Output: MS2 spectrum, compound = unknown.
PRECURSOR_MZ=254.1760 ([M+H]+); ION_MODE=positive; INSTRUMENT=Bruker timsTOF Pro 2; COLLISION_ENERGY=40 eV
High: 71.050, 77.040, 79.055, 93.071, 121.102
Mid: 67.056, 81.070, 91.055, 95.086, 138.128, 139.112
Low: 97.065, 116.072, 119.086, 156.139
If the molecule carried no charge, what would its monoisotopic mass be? 253.1678
Proposed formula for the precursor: C14H24NO3+
Write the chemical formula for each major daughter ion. 93.071 C7H9+, 79.055 C6H7+, 71.050 C4H7O+
Deduce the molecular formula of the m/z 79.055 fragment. C6H7+
Which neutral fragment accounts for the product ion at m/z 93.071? C7H15NO3
Formula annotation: C14H23NO3
Determine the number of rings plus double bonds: 4
Present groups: amide
Can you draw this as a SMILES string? O=C(NCC1CC2CCCCC2O1)C1CCCO1
